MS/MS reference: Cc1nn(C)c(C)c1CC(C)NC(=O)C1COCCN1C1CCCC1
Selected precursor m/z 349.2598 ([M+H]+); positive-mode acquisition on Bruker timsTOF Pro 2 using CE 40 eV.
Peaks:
<pre>
(168.1504,0.06) (C9H18N3+);
(154.1231,1.00) (C9H16NO+);
(151.1236,0.19) (C9H15N2+);
(86.0608,0.46) (C4H8NO+)
</pre>
CCS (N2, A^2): 183.6
